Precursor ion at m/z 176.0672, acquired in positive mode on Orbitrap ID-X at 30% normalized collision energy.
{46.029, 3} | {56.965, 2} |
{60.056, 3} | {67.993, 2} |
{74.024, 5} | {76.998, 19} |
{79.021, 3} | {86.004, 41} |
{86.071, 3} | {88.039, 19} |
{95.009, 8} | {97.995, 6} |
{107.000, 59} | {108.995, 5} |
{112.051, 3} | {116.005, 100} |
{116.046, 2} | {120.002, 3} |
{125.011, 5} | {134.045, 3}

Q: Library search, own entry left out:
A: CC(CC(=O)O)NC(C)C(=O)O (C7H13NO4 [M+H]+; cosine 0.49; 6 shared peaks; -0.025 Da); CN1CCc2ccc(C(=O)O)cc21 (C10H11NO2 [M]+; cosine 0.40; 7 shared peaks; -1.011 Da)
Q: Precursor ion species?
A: [M+H]+
Q: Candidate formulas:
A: C5H9N3O4 (+3.5 ppm), C6H5N7 (-4.1 ppm)
Q: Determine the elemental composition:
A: C5H9N3O4
Q: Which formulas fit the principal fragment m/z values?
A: 125.011 C5H3NO3+, 107.000 C5HNO2+, 60.056 CH6N3+
Q: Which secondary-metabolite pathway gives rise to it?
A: Amino acids and Peptides > Small peptides
Q: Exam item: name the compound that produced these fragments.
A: Guanidinosuccinic acid
Q: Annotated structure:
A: NC(N)=NC(CC(=O)O)C(=O)O
Q: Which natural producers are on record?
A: Prunus persica, Malus pumila, Malus domestica and others
